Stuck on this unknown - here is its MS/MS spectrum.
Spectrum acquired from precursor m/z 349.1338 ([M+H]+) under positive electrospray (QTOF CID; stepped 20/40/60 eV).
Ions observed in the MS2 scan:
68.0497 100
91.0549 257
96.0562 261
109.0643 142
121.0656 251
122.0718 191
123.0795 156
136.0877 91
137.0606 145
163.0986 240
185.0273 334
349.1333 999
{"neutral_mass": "348.1256", "formula": "C16H20N4O3S", "rdbe": "9", "smiles": "COc1ccc(S(=O)(=O)N2CCN(c3cnccn3)CC2)cc1C"}
